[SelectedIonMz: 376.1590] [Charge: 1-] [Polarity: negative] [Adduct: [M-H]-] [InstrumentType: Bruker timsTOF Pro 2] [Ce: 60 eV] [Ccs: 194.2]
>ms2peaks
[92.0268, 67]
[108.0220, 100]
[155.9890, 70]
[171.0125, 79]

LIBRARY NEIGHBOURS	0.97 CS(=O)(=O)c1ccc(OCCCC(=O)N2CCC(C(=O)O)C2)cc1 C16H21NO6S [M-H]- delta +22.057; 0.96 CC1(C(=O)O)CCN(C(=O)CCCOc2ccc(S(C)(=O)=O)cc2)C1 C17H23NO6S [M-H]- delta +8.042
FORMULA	C20H27NO4S
GROUPS	amide; sulfone; benzene ring
SMILES	CC(Oc1ccc(S(C)(=O)=O)cc1)C(=O)NC12CC3CC(CC(C3)C1)C2
